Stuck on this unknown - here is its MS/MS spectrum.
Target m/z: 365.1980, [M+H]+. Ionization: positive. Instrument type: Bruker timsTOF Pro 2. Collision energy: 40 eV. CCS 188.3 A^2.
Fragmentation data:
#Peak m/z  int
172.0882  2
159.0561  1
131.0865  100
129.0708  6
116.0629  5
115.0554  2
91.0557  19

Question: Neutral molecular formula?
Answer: C21H24N4O2
Question: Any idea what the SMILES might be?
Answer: N1(c2ncccc2C(N)=O)CCN(C(=O)C2(c3ccccc3C)CC2)CC1
Question: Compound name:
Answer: 2-{4-[1-(2-methylphenyl)cyclopropanecarbonyl]piperazin-1-yl}pyridine-3-carboxamide
